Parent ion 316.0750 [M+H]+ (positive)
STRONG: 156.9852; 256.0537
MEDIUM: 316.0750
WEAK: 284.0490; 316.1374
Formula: C14H15ClFNO4
Groups: ester; amide; methoxy; benzene ring; pyrrolidine; aryl fluoride; aryl chloride
Smiles: COC(=O)C1CC(OC)CN1C(=O)c1ccc(F)cc1Cl
Instrument: Orbitrap ID-X
Collision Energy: NCE 20
